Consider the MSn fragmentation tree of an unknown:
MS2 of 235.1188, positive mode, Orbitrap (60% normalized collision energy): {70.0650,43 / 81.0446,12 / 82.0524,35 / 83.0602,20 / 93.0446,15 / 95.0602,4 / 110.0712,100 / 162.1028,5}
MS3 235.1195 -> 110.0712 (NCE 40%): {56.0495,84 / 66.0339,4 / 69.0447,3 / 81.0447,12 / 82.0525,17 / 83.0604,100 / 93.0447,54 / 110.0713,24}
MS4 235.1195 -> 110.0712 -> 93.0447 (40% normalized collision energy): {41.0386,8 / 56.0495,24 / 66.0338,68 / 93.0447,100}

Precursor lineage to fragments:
C11H15N4O2+ -(C6H7NO2)-> C5H8N3+ -(H3N)-> C5H5N2+
adduct: [M+H]+
formula: C11H14N4O2
name: Cyclo(his-pro)
smiles: O=C1NC(Cc2cnc[nH]2)C(=O)N2CCCC12
